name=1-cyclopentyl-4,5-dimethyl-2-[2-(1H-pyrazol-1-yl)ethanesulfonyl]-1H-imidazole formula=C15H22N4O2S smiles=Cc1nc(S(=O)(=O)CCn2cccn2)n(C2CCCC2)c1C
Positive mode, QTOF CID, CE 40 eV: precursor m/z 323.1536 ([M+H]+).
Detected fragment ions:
ABUNDANT (over 30%): 187.054
LESS ABUNDANT (5 to 30%): 96.069 143.028
LOW ABUNDANCE (up to 5%): 95.061 97.076 112.063 161.039
Ion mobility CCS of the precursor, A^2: 170.9
